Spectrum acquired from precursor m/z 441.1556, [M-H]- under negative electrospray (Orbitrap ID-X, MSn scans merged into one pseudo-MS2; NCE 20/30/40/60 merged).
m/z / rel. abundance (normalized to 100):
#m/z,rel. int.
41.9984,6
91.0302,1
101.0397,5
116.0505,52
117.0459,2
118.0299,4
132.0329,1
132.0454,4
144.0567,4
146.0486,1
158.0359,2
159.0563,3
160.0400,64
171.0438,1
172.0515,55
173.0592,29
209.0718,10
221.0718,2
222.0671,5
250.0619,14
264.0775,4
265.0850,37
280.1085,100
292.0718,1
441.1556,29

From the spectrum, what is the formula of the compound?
C25H22N4O4
Structure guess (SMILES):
COc1ccc(-n2c(C)nc3ccc(NC(=O)CNC(=O)c4ccccc4)cc3c2=O)cc1
